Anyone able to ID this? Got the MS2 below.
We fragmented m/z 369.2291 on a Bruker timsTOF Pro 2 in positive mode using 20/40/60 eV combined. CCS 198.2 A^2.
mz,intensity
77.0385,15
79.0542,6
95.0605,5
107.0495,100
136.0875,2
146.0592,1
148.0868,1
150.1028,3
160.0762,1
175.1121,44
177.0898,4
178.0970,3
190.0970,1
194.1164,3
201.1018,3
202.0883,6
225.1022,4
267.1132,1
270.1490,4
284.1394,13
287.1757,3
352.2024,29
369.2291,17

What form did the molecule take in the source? [M+H]+. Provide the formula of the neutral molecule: C21H28N4O2. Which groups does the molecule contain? lactam; secondary amine; benzene ring; pyrazole. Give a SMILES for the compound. c1nn(C)cc1C1NC(=O)CCC1NCc1cccc(OC2CCCC2)c1. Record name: (5R,6S)-5-({[3-(cyclopentyloxy)phenyl]methyl}amino)-6-(1-methyl-1H-pyrazol-4-yl)piperidin-2-one.
